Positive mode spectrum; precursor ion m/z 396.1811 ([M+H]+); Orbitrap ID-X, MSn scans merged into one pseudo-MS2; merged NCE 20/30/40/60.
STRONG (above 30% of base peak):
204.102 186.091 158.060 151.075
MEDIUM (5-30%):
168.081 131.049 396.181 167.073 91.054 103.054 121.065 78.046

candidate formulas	C23H25NO5 (+1.4 ppm), C20H26FNO6 (-1.5 ppm), C16H22F5N5O (-1.6 ppm); 42 CHNOPSFCl formulas within 5 ppm
formula	C23H25NO5
fragments	204.102 C12H14NO2+; 186.091 C12H12NO+; 168.081 C12H10N+; 167.073 C12H9N+; 158.060 C10H8NO+; 151.075 C9H11O2+; 131.049 C9H7O+; 91.054 C7H7+
diagnostic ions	121.065 = methoxybenzyl; 91.054 = benzyl/tropylium
groups	lactone; amide; methoxy; benzene ring; piperidine
smiles	COc1ccc(CCC(=O)N2CCCC3(C2)OC(=O)c2ccccc23)c(OC)c1
